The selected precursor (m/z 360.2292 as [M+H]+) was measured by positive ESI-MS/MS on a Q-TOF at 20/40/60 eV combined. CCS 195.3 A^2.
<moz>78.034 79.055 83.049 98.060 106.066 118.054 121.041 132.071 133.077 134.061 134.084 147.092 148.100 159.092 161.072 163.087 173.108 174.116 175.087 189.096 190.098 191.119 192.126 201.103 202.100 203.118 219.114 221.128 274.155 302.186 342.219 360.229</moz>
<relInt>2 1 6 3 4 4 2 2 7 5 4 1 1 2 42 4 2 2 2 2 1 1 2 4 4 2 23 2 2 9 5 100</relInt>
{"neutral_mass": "359.2209", "precursor_ion": "C20H30N3O3+", "formula": "C20H29N3O3", "rdbe": "8", "groups": "amide; aniline nitrogen; pyridine; morpholine", "smiles": "c1(C(=O)N(CC2CCOC2)C2CC2)ccc(N2CC(C)OC(C)C2)nc1"}
